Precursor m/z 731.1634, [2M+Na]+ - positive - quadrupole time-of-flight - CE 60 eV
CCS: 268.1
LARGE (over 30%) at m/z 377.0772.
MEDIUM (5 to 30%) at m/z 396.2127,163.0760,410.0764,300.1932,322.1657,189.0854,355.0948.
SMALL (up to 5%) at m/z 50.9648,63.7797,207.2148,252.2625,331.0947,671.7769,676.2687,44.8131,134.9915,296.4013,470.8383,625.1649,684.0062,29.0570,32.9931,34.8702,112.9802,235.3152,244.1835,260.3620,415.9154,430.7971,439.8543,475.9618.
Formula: C13H17F3N2O4S
Smiles: O=S(=O)(NC1CCCCC1O)c1ccc(OCC(F)(F)F)nc1
